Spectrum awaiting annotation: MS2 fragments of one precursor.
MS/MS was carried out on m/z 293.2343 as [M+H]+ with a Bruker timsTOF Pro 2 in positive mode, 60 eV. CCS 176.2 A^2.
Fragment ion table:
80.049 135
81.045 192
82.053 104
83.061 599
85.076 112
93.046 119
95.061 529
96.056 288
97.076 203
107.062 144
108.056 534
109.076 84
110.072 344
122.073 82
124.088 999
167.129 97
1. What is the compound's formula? C16H28N4O
2. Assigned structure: CCCC(C(=O)N1CCN(c2cnn(C)c2)CC1)C(C)C
